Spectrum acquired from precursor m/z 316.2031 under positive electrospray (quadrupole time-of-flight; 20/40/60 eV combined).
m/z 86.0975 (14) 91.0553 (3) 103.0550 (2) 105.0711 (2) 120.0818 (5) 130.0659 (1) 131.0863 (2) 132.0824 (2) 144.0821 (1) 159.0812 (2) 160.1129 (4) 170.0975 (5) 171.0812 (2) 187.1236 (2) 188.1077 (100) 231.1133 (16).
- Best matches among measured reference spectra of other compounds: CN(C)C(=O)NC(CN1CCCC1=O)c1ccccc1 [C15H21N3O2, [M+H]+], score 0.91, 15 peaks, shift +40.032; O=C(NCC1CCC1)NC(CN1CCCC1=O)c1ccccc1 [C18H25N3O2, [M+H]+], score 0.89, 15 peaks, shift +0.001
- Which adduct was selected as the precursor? [M+H]+
- Candidate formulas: C10H27ClFN7O (+2.7 ppm), C18H25N3O2 (+3.6 ppm), C8H23F2N9O2 (+4.9 ppm), C15H29ClF3N (+5.6 ppm), C13H25F4N3O (+7.8 ppm); 19 CHNOPSFCl formulas within 10 ppm
- Identify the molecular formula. C18H25N3O2
- Peak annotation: 231.1133 C13H15N2O2+, 188.1077 C12H14NO+, 170.0975 C12H12N+, 160.1129 C11H14N+, 120.0818 C8H10N+, 91.0553 C7H7+, 86.0975 C5H12N+
- Compound: 3-cyclobutyl-3-methyl-1-[2-(2-oxopyrrolidin-1-yl)-1-phenylethyl]urea
- Annotated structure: CN(C(=O)NC(CN1CCCC1=O)c1ccccc1)C1CCC1
